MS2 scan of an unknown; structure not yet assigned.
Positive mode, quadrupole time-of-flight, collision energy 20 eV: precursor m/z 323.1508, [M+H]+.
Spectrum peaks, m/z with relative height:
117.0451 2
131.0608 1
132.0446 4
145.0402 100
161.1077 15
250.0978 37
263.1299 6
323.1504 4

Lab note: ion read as [M+H]+, so M = 323.1508 - 1.0073 = 322.1435 Da.
Considering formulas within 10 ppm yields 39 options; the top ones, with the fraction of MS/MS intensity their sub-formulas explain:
C11H18N10S -0.4 ppm, 96%
C18H18N4O2 +1.7 ppm, 100%
C16H23N2O3P -3.4 ppm, 100%
C17H23ClN2O2 -4.0 ppm, 100%
C11H15FN10O +6.5 ppm, 100%
Rather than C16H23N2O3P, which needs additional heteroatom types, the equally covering C18H18N4O2 is selected (+1.7 ppm, RDBE 12).
Main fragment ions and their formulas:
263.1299 C16H15N4+, loss of C2H4O2
250.0978 C15H12N3O+, loss of C3H7NO
161.1077 C10H13N2+, loss of C8H6N2O2
145.0402 C8H5N2O+, loss of C10H14N2O
132.0446 C8H6NO+, loss of C10H13N3O
Rough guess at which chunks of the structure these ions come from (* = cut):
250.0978 *Cc1ccccc1NC(=O)c1ccc2[nH]cnc2c1
145.0402 *C(=O)c1ccc2[nH]cnc2c1
132.0446 *Cc1ccccc1NC(*)=O
Best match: CC(=O)N(C)Cc1ccccc1NC(=O)c1ccc2[nH]cnc2c1 [C18H18N4O2]
